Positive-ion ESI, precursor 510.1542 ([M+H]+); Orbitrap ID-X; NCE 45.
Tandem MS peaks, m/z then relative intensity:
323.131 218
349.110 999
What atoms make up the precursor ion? C26H20F4N5O2+. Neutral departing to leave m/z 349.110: C7H6F3N. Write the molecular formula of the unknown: C26H19F4N5O2. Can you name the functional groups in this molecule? lactam, urea, benzene ring, imidazole, trifluoromethyl, aryl fluoride. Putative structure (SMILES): Cc1cnc(-c2ccc(-c3ccc(NC(=O)Nc4cccc(C(F)(F)F)c4)cc3F)c3c2C(=O)NC3)[nH]1.
